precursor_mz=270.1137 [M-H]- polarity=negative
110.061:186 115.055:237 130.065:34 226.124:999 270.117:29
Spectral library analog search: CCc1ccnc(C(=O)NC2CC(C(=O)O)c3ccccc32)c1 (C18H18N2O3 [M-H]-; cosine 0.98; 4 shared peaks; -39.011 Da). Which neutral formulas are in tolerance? C16H17NO3 (+0.5 ppm), C10H23Cl2N3O (-3.1 ppm), C11H17F4NO2 (+5.3 ppm), C9H22FN3OS2 (+7.9 ppm), C8H22ClN5OS (-8.8 ppm); 22 CHNOPSFCl formulas within 10 ppm. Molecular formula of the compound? C16H17NO3. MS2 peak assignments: 226.124 C15H16NO-, 130.065 C9H8N-, 115.055 C9H7-, 110.061 C6H8NO-. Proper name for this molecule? 3-(cyclopent-3-ene-1-amido)-2,3-dihydro-1H-indene-1-carboxylic acid. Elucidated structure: O=C(NC1CC(C(=O)O)c2ccccc21)C1CC=CC1. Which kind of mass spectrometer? Bruker timsTOF Pro 2. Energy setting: 20/40/60 eV combined. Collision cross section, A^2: 165.1.
